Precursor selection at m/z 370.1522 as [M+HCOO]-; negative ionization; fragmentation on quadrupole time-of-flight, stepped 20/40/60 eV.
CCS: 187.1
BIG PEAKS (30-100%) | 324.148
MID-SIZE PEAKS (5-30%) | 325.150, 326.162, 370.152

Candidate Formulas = C17H19N5O2 (+0.4 ppm), C14H25F2NO3S (+5.2 ppm), C11H21F2N5O4 (-6.7 ppm), C9H20FN7O5 (+9.2 ppm); 29 CHNOPSFCl formulas within 10 ppm
Formula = C17H19N5O2
Neutral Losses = CH2O2 (formic acid from the adduct) to 324.148
Groups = amide, benzene ring, piperidine
Smiles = NC(=O)c1cccc(C(=O)N2CCC(Nc3cccnn3)CC2)c1
